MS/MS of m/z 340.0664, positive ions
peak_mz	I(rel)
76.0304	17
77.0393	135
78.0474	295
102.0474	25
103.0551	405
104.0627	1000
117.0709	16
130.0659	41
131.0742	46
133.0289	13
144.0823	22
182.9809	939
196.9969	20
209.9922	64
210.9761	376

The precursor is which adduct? [M+H]+. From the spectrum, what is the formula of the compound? C14H18BrN3O2. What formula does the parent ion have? C14H19BrN3O2+. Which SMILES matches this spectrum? Cc1cc(C(=O)NC2CCN(C(N)=O)C2)c(C)cc1Br. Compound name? 3-(4-bromo-2,5-dimethylbenzamido)pyrrolidine-1-carboxamide. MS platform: Bruker timsTOF Pro 2. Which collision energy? 60 eV. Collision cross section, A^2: 174.4.
